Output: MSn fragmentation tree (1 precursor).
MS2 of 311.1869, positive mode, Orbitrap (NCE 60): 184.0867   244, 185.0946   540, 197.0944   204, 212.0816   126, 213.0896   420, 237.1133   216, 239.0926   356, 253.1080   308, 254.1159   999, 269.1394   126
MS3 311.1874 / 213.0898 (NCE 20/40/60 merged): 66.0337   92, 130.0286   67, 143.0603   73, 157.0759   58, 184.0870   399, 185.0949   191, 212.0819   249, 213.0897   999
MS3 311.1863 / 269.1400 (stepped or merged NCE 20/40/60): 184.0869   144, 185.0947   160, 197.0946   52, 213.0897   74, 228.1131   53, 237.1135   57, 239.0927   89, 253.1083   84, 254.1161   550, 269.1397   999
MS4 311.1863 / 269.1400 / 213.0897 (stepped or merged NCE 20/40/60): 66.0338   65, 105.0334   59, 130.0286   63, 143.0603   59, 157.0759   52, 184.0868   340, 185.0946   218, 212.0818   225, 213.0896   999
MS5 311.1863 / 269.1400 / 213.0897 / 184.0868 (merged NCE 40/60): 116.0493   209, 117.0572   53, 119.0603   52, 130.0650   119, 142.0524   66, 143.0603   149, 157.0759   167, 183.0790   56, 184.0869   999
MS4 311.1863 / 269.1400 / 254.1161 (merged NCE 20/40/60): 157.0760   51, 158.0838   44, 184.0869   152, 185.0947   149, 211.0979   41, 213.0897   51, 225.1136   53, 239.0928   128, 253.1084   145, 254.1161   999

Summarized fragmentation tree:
C18H23N4O+, minus C3H6 gives C15H17N4O+, minus CH3 gives C14H14N4O+
ADDUCT	[M+H]+
FORMULA	C18H22N4O
SMILES	COc1ccccc1-c1c(C)nn2c(NC(C)C)cc(C)nc12
